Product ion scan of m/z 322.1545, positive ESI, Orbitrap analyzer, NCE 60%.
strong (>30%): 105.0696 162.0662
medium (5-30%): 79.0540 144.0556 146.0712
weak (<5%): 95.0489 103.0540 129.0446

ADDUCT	[M+H]+
NEUTRAL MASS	321.1477
PRECURSOR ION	C19H20N3O2+
FORMULA	C19H19N3O2
SMILES	CCOC(=O)c1nc(NC(C)c2ccccc2)c2ccccc2n1
NAME	ethyl 4-[(1-phenylethyl)amino]quinazoline-2-carboxylate
